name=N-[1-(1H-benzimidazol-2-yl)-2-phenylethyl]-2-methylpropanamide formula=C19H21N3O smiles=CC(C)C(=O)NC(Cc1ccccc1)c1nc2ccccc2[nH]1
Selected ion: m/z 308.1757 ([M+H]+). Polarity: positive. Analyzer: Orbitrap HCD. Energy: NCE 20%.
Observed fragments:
98.060:6 221.107:64 238.134:17 308.176:100
